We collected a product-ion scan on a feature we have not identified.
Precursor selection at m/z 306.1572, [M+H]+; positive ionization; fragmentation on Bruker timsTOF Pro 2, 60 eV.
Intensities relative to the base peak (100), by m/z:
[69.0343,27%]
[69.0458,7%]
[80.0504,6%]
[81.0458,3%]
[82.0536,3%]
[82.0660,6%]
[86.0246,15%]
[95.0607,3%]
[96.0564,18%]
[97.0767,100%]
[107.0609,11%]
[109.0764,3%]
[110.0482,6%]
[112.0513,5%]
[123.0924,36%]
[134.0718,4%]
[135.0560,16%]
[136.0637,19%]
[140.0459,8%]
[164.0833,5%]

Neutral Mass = 305.1488
Precursor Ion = C14H20N5O3+
Formula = C14H19N5O3
Rdbe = 8
Smiles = O=C(O)Cn1cc(NC(=O)CC(C)n2nc(C)cc2C)cn1
